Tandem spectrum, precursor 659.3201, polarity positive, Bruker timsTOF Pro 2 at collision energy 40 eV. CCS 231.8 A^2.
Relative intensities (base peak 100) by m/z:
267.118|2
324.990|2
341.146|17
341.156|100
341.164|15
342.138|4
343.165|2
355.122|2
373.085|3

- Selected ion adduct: [2M+Na]+
- Anyone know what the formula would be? C17H20F2N4
